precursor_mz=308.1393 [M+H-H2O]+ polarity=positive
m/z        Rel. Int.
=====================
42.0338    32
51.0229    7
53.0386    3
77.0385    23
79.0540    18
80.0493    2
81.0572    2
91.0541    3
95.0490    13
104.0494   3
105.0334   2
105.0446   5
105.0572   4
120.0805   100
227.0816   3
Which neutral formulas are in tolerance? C18H19N3O3 (-0.2 ppm), C16H21F2N3S (+0.5 ppm), C11H19N9OS (-2.3 ppm), C12H20N7O2P (+3.0 ppm); 18 CHNOPSFCl formulas within 5 ppm
What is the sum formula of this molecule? C18H19N3O3
Compound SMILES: Cn1cccc1C(O)CCNC(=O)c1cc(-c2ccccc2)on1
Which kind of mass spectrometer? Orbitrap ID-X, MSn scans merged into one pseudo-MS2
Which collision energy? stepped or merged NCE 15/20/40/60
